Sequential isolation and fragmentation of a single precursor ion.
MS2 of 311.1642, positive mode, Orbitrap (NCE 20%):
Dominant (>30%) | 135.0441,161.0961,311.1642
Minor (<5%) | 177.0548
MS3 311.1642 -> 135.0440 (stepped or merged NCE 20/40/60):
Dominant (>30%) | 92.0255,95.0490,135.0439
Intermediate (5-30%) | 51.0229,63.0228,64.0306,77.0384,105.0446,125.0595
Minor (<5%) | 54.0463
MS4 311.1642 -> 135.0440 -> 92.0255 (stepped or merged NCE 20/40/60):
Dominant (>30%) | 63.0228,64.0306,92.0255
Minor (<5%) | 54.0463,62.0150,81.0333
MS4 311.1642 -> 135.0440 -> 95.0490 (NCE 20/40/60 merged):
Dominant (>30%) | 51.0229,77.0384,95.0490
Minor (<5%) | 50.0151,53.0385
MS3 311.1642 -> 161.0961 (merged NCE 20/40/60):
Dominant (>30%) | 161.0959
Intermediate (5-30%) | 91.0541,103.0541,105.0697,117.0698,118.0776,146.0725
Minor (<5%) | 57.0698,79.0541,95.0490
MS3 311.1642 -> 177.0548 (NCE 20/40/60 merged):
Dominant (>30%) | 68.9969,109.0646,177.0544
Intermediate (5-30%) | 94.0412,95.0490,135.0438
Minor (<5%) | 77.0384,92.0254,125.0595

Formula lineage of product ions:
C20H23O3+ -(C12H16O)-> C8H7O2+ -(C2H3O)-> C6H4O+
C20H23O3+ -(C12H16O)-> C8H7O2+ -(C2O)-> C6H7O+
C20H23O3+ -(C9H10O2)-> C11H13O+
C20H23O3+ -(C10H14)-> C10H9O3+
Question: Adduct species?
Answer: [M+H]+
Question: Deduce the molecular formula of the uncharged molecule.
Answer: C20H22O3
Question: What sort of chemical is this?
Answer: Chalcones and dihydrochalcones
Question: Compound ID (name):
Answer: Avobenzone
Question: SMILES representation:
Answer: COc1ccc(C(=O)CC(=O)c2ccc(C(C)(C)C)cc2)cc1
